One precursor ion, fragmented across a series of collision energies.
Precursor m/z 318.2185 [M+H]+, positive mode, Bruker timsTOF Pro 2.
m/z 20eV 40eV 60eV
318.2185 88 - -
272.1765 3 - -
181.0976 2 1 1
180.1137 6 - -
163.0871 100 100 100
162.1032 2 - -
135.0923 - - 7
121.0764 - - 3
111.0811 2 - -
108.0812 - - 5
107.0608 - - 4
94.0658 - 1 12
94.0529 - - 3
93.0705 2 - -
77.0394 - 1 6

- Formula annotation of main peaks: 163.0871 C9H11N2O+, 94.0658 C6H8N+
- What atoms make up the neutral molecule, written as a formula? C18H27N3O2
- Suggested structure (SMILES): CCOC1CC(NC(=O)c2nc(C)n3c2CCCC3)C12CCC2
